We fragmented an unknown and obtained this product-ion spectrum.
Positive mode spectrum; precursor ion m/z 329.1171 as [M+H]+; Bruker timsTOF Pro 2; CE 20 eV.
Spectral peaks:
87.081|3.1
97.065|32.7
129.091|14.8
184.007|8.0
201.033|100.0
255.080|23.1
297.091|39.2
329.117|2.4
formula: C14H20N2O5S
groups: ester; amide; methoxy; sulfonamide; benzene ring
smiles: CCC(C)(CC(=O)OC)NC(=O)c1ccc(S(N)(=O)=O)cc1
